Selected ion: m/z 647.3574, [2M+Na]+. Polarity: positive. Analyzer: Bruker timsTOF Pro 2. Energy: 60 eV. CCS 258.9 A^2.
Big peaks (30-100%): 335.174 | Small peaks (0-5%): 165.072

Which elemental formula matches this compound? C19H24N2O2. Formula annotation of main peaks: 335.174 C19H24N2NaO2+.
